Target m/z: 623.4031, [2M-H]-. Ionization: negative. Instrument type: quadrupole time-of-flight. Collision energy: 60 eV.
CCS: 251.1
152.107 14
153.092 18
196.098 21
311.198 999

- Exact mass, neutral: 312.2049
- Elemental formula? C16H28N2O4
- PRECURSOR_FORMULA: C32H55N4O8-
- Groups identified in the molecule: carboxylic acid, urea, piperidine
- Elucidated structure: CC(CC(=O)O)C1CCN(C(=O)N(C)C2CCOCC2)CC1
